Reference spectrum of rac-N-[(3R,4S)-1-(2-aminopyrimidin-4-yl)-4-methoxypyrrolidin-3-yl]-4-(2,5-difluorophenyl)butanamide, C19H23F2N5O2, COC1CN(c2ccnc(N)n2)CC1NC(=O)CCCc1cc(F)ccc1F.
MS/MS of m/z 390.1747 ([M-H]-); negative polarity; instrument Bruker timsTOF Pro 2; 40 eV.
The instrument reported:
92.0250:10 109.0530:10 119.0354:5 127.0371:18 159.0674:100 160.0537:4 176.0941:19 176.1007:3 218.1062:31 218.1174:6 358.1478:4 390.1712:4
